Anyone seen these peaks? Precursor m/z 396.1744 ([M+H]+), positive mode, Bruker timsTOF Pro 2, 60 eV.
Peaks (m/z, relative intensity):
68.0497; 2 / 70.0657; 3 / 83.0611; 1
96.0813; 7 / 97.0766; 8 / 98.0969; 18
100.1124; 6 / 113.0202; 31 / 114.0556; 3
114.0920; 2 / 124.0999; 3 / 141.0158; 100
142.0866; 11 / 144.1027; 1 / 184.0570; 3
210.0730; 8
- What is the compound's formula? C19H23F2N3O4
- Annotation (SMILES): O=C(c1ccc(F)c(F)c1)N1CCN(C2CCCCN(CC(=O)O)C2=O)CC1
